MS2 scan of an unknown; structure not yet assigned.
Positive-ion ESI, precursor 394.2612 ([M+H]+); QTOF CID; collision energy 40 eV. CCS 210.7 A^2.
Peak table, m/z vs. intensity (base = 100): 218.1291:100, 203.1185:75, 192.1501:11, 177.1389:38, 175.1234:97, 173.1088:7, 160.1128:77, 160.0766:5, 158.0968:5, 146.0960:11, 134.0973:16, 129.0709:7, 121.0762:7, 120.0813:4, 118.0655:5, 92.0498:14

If [M+H]+ is correct, the neutral compound is 394.2612 - 1.0073 = 393.2539 Da.
Q: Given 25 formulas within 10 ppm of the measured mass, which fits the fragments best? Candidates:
C20H32FN5O2 -0.2 ppm, 100%
C21H36N3O2P -1.5 ppm, 100%
C22H36ClN3O -2.0 ppm, 100%
C23H31N5O +2.7 ppm, 100%
C20H35N5OS -5.9 ppm, 100%
Result: C23H31N5O (+2.7 ppm, RDBE 11). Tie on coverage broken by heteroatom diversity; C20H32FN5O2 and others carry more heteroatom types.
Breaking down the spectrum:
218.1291 C12H16N3O+, loss of C11H16N2
203.1185 C12H15N2O+, loss of C11H17N3
192.1501 C11H18N3+, loss of C12H14N2O
177.1389 C11H17N2+, loss of C12H15N3O
175.1234 C11H15N2+, loss of C12H17N3O
160.1128 C11H14N+, loss of C12H18N4O
146.0960 C10H12N+, loss of C13H20N4O
134.0973 C9H12N+, loss of C14H20N4O
92.0498 C6H6N+, loss of C17H26N4O
Product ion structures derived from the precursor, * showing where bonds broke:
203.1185 *C(=O)NC1CCN(C)C1c1ccccc1
192.1501 *NC1CCN(Cc2ccncc2)CC1
160.1128 *C1CCN(C)C1c1ccccc1
134.0973 *CN(C)C(*)c1ccccc1
Structure: CN1CCC(NC(=O)NC2CCN(Cc3ccncc3)CC2)C1c1ccccc1 (C23H31N5O).
